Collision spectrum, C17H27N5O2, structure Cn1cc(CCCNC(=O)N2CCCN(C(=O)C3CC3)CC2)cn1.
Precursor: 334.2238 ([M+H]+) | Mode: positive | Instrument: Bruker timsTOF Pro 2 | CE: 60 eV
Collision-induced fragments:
101.1078: I = 100; 69.0340: I = 38; 127.0870: I = 29; 84.0809: I = 20; 95.0608: I = 15; 126.0920: I = 14; 73.0766: I = 11; 99.0923: I = 8; 98.0603: I = 7; 99.0549: I = 6; 84.0443: I = 3; 85.0764: I = 2
CCS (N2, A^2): 171.8
